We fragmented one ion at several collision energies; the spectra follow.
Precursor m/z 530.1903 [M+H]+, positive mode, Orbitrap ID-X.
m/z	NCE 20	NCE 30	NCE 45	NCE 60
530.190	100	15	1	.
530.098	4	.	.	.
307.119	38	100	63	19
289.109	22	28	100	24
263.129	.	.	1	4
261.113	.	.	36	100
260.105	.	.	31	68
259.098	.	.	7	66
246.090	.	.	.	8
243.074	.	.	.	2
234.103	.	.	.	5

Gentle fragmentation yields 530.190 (C28H23F3N7O+) as the main ion, while stronger fragmentation makes 261.113 (C16H13N4+) the main ion.
Q: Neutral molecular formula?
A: C28H22F3N7O
Q: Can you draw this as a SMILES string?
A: Cc1cn(-c2cc(NC(=O)c3ccc(C)c(Nc4nccc(-c5cccnc5)n4)c3)cc(C(F)(F)F)c2)cn1
Q: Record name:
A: Nilotinib
